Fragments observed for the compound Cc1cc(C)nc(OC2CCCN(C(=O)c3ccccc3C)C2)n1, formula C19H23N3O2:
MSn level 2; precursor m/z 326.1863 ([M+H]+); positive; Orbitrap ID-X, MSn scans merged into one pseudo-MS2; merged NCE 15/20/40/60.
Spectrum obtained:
<moz>119.0490 91.0541 202.1226 65.0385 109.0646 125.0707 326.1853</moz>
<RelativeIntensity>100 99 67 38 8 5 5</RelativeIntensity>
<label>"C8H7O+" "C7H7+" "C13H16NO+" "C5H5+" "" "C6H9N2O+" "C19H24N3O2+"</label>
